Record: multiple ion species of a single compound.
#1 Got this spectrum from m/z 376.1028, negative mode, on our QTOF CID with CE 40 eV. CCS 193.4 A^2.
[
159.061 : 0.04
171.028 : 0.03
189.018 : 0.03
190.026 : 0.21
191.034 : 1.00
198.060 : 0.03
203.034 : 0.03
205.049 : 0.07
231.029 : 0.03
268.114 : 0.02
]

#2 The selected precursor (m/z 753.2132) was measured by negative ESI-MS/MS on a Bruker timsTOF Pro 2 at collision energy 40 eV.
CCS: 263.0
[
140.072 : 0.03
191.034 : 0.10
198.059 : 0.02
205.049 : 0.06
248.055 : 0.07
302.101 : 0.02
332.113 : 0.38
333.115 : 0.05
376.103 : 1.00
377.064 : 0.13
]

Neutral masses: 377.1101 from 376.1028 as [M-H]-; 377.1102 from 753.2132 as [2M-H]-.
FORMULA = C19H20FNO4S
FRAGMENTS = from the [2M-H]- precursor, 376.103 C19H19FNO4S-, 332.113 C18H19FNO2S-, 248.055 C13H11FNOS-, 191.034 C11H8FS-
SMILES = Cc1sc(C(=O)N(CC(=O)O)C2CCOCC2)cc1-c1ccc(F)cc1
